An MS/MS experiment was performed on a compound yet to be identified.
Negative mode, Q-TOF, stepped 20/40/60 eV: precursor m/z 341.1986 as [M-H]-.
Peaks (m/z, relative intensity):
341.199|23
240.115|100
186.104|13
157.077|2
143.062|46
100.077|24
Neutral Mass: 342.2056
Precursor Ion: C19H25N4O2-
Fragments: 240.115 C14H14N3O-, 186.104 C11H12N3-, 143.062 C9H7N2-, 100.077 C5H10NO-
Formula: C19H26N4O2
Rdbe: 9
Groups: amide, benzene ring, pyridine
Smiles: CC(C)(C)C(=O)NCCC(=O)NCCNc1ccc2ccccc2n1
Name: 2,2-dimethyl-N-[2-({2-[(quinolin-2-yl)amino]ethyl}carbamoyl)ethyl]propanamide
